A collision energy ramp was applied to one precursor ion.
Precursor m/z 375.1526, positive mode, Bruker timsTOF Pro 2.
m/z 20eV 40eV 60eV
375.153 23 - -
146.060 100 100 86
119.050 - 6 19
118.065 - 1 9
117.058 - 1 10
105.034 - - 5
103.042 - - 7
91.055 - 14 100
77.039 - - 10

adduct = [M+H]+
fragments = 146.060 C9H8NO+, 77.039 C6H5+
formula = C20H20F2N2O3
smiles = FC(F)Oc1cccc(C2CN(Cc3ccc(OC)c(C#N)c3)CCO2)c1
